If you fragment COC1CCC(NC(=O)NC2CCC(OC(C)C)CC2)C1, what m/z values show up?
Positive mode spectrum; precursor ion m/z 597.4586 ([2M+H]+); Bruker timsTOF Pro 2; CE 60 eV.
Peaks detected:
STRONG (above 30% of base peak) | 81.0708 98.0974 116.1081 158.1547 207.1500 239.1758
MEDIUM (5-30%) | 84.0820 127.0872 141.1034 142.0867
WEAK (below 5%) | 79.0555 159.1129
